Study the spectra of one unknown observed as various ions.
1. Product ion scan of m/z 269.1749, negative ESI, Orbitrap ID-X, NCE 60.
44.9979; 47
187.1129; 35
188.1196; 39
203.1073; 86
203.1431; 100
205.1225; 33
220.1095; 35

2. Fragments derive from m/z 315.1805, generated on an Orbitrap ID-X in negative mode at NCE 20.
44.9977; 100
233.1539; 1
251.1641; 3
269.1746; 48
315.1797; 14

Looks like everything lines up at 270.1822 from 269.1749 as [M-H]-; 270.1823 from 315.1805 as [M+HCOO]- neutral.
formula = C15H26O4
fragments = from the [M-H]- precursor, 220.1095 C13H16O3-, 203.1431 C14H19O-, 203.1073 C13H15O2-, 188.1196 C13H16O-, 187.1129 C13H15O-
class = Organic oxygen compounds > Organooxygen compounds > Alcohols and polyols
smiles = CC1(C)CCCC2(C)C1C(O)C=C(CO)C2(O)CO
name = 12-Hydroxy-6-epi-albrassitriol
main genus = Aspergillus
